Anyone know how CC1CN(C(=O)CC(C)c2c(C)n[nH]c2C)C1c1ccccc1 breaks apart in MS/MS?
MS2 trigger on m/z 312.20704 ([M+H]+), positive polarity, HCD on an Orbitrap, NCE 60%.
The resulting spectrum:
69.03317[7] "C4H5O+"
91.05389[5] "C7H7+"
123.09130[100] "C7H11N2+"
165.10187[5] "C9H13N2O+"
197.07083[4]
227.12929[3]
